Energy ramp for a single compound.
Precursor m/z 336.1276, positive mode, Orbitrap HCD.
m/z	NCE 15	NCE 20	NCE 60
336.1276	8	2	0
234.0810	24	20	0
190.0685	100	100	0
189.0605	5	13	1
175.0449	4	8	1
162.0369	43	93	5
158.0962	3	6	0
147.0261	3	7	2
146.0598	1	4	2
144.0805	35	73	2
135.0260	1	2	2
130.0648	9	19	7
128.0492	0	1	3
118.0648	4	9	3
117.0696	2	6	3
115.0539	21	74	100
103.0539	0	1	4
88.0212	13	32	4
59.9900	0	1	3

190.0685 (C11H12NS+) is most intense at low collision energy but is overtaken by 115.0539 (C9H7+) at high collision energy.
Which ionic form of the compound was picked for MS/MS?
[M+H]+
Label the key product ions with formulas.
234.0810 C10H12N5S+, 190.0685 C11H12NS+, 189.0605 C11H11NS+, 144.0805 C10H10N+, 130.0648 C9H8N+, 115.0539 C9H7+, 88.0212 C3H6NS+
Which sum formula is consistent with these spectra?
C18H17N5S
Annotated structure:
C(#Cc1ccccc1)CNCCSc1nnnn1-c1ccccc1
